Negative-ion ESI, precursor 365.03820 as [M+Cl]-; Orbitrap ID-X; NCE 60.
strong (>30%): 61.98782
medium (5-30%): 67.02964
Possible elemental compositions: C9H11F5N6S (+0.6 ppm), C16H12ClFN4O (+1.3 ppm), C14H11FN6OS (-3.4 ppm), C15H17Cl2FN2O (-4.2 ppm); 46 CHNOPSFCl formulas within 5 ppm. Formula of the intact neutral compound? C16H12ClFN4O. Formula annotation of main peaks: 67.02964 C3H3N2-. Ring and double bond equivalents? 12. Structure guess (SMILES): O=C(NCc1ccc(F)c(Cl)c1)c1ccc(-n2cccn2)nc1.
